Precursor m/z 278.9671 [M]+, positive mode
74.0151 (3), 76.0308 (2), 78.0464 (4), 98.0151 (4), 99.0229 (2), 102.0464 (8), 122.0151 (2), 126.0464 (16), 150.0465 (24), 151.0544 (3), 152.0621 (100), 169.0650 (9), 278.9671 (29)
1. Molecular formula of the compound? C12H8I+
2. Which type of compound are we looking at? Aryl halides / Aryl iodides
3. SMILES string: c1ccc2c(c1)[I+]c1ccccc1-2
4. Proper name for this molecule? Diphenyleneiodonium
5. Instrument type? Orbitrap ID-X, MSn scans merged into one pseudo-MS2
6. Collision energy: NCE 20/40/45/60 merged
